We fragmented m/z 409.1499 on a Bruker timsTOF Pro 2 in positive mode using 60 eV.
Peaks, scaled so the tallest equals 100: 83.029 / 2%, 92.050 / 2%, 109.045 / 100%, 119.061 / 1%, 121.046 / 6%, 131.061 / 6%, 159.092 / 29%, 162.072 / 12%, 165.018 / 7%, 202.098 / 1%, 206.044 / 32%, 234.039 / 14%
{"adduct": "[M+H]+", "formula": "C22H21FN4OS", "smiles": "Cc1nc(Cc2ccc(F)cc2)sc1C(=O)NCCCc1nc2ccccc2[nH]1"}
